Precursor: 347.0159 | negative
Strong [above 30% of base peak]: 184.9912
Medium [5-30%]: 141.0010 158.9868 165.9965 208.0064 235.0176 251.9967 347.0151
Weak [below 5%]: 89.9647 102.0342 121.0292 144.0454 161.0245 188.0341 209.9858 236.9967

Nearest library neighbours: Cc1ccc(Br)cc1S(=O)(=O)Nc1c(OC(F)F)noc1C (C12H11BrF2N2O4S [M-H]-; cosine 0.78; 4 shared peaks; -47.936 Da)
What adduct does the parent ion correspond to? [M-H]-
Chemical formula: C12H10F2N2O6S
Major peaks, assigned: 251.9967 C10H6NO5S-; 184.9912 C7H5O4S-; 165.9965 C7H4NO2S-; 158.9868 C4H3N2O3S-
How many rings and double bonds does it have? 8
Does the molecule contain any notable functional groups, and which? carboxylic acid; sulfonamide; benzene ring
Q: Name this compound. 3-{[3-(difluoromethoxy)-5-methyl-1,2-oxazol-4-yl]sulfamoyl}benzoic acid
Structure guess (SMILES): Cc1onc(OC(F)F)c1NS(=O)(=O)c1cccc(C(=O)O)c1
Instrument: Bruker timsTOF Pro 2
Which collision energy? 20 eV
CCS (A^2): 174.3
